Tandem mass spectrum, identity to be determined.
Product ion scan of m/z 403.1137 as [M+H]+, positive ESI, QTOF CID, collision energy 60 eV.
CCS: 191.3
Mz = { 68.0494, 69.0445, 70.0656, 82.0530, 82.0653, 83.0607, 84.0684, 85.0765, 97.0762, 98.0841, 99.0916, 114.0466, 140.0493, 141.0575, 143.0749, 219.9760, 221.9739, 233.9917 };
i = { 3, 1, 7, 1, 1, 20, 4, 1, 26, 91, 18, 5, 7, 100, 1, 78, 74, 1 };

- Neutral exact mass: 402.1055
- Assign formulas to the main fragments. 219.9760 C10H7BrN+, 141.0575 C10H7N+, 140.0493 C10H6N+, 99.0916 C5H11N2+, 98.0841 C5H10N2+, 97.0762 C5H9N2+, 83.0607 C4H7N2+, 70.0656 C4H8N+
- How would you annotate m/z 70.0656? C4H8N+
- Composition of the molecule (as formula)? C19H23BrN4O
- From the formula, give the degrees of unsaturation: 10
- Structural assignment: O=C(CN1CCN(Cc2cc(Br)cc3cccnc23)CC1)NC1CC1
